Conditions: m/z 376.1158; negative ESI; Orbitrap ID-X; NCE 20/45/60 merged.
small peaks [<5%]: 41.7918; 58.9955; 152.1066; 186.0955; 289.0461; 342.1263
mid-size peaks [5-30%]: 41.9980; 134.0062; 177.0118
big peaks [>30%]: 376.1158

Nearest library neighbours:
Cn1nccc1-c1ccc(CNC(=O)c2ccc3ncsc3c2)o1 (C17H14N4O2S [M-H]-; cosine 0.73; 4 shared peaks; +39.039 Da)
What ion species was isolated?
[M-H]-
Which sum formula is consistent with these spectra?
C18H23N3O2S2
MS2 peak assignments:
177.0118 C8H5N2OS-, 134.0062 C7H4NS-, 41.9980 CNO-
Identify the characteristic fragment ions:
41.9980 = cyanate
Degree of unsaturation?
9
Elucidated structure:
C1CC(CNC(=O)c2ccc3ncsc3c2)(N2CCOCC2)CCS1
